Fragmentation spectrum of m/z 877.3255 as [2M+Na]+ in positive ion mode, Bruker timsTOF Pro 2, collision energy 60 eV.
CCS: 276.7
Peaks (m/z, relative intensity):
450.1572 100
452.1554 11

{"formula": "C21H25N5O3S", "fragments": "450.1572 C21H25N5NaO3S+"}
